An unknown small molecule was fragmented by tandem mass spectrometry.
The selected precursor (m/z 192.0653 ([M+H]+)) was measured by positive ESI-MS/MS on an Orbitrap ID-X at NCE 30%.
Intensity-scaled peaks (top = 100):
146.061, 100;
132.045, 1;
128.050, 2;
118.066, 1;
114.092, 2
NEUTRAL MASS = 191.0582
PRECURSOR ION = C10H10NO3+
FRAGMENTS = 146.061 C9H8NO+
NEUTRAL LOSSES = CH2O2 (formic acid (or H2O + CO)) to 146.061
FORMULA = C10H9NO3
RDBE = 7
CLASS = Organoheterocyclic compounds > Quinolines and derivatives
GROUPS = carboxylic acid; lactam; benzene ring
SMILES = c1cccc2c1C(C(=O)O)CC(=O)N2
